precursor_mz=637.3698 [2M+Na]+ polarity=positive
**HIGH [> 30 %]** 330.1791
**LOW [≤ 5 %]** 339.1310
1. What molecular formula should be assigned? C16H25N3O3
2. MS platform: Bruker timsTOF Pro 2
3. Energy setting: 60 eV
4. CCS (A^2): 244.9
